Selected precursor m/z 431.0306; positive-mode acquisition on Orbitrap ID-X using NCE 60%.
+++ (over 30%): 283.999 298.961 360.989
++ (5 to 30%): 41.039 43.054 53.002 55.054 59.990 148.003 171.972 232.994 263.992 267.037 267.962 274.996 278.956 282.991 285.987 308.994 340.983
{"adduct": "[M+H]+", "formula": "C17H14Cl2F2N4OS", "class": "Pyrazoles", "smiles": "CC(C)C(=O)Nc1ncc(-c2cc(C(F)F)nn2-c2c(Cl)cccc2Cl)s1", "name": "BMS-5"}
